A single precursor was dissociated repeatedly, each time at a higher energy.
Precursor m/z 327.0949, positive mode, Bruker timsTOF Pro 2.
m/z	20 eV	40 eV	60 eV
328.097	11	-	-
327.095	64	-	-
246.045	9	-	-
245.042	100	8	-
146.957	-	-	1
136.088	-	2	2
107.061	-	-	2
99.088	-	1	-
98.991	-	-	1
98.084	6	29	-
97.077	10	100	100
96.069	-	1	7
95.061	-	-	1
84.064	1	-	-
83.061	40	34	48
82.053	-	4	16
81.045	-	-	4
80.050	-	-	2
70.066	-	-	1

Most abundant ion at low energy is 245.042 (C9H13N2O2S2+); at high energy it is 97.077 (C5H9N2+).
So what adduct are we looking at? [M+H]+. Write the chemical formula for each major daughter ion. 245.042 C9H13N2O2S2+; 98.084 C5H10N2+; 97.077 C5H9N2+; 83.061 C4H7N2+; 82.053 C4H6N2+. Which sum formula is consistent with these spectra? C13H18N4O2S2. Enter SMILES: CN1CCN(S(=O)(=O)c2cccs2)CC1c1nccn1C.
